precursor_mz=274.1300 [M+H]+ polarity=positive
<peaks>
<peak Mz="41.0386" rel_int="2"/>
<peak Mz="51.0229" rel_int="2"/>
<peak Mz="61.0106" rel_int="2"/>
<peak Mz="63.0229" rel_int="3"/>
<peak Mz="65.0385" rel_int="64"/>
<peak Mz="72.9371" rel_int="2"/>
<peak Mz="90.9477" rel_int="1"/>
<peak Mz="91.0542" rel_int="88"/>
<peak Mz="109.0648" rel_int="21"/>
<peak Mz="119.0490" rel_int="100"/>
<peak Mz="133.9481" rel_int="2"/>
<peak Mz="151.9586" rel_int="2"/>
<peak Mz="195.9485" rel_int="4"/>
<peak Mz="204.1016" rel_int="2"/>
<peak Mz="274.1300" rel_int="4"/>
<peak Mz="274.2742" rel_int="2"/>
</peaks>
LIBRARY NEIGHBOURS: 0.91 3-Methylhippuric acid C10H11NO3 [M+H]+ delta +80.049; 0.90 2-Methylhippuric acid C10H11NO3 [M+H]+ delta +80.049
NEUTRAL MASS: 273.1226
FORMULA: C13H15N5O2
PRECURSOR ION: C13H16N5O2+
SMILES: Cc1ccc(C(=O)N2CCOC(c3nn[nH]n3)C2)cc1
INSTRUMENT: Orbitrap ID-X, MSn scans merged into one pseudo-MS2
COLLISION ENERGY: merged NCE 20/30/40/60
